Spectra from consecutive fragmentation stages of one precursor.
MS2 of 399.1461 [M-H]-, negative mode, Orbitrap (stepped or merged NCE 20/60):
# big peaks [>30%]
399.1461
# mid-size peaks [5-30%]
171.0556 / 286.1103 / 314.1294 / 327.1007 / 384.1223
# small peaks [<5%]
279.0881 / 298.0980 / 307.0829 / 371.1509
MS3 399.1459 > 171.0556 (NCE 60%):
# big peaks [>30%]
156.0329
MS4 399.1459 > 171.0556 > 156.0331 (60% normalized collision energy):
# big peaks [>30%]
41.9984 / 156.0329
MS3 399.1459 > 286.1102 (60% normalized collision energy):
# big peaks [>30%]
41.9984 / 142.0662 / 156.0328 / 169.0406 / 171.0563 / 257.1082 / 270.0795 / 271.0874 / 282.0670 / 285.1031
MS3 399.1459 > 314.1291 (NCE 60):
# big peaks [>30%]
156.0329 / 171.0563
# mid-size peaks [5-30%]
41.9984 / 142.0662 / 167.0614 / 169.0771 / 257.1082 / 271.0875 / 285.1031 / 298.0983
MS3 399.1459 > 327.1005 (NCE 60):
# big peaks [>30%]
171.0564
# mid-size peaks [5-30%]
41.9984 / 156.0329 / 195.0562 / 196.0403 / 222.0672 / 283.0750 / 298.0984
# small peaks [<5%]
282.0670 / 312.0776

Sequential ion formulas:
C23H19N4O3- -(C3H3NO2)-> C20H16N3O-
Q: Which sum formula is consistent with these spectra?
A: C23H20N4O3
Q: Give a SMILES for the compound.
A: CN1C(=O)C(c2c(-c3ccccc3)[nH]c3c2c(=O)n(C)c(=O)n3C)c2ccccc21
